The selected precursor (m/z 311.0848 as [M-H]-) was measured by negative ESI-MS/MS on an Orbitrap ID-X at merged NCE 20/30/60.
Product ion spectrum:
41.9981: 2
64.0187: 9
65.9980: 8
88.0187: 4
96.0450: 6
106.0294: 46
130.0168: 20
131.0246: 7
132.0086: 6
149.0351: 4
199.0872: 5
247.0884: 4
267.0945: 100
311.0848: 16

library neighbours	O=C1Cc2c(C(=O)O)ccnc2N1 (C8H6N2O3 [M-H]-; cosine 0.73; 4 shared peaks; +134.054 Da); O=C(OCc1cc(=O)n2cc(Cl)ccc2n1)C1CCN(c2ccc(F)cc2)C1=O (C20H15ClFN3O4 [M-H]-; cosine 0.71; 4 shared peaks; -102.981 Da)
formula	C14H14F2N2O4
fragments	267.0945 C13H13F2N2O2-; 130.0168 C7H2N2O-; 106.0294 C6H4NO-
smiles	C=CCC(C)(NC(=O)c1cc2occ(C(=O)O)c2[nH]1)C(F)F
